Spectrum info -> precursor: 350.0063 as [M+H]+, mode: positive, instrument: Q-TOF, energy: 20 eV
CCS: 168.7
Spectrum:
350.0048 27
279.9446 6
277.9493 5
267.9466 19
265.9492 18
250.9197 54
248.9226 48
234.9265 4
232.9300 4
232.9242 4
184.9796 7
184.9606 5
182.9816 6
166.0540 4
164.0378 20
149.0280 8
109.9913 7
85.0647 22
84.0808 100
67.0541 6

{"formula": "C12H16BrNO4S", "smiles": "COc1ccc(S(=O)(=O)NCC2CCCO2)cc1Br"}
